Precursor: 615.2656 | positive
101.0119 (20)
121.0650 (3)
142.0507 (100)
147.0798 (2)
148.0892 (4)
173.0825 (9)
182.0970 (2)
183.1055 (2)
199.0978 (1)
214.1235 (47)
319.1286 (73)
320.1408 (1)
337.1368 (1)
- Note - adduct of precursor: [2M+Na]+
- So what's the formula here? C15H16N6O
- Calculated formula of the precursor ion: C30H32N12NaO2+
- Groups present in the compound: methoxy; benzene ring
- Output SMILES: COc1ccccc1CN(c1ccc2nnnn2n1)C1CC1
- MS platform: Bruker timsTOF Pro 2
- Which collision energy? 40 eV
- Collision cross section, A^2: 231.6
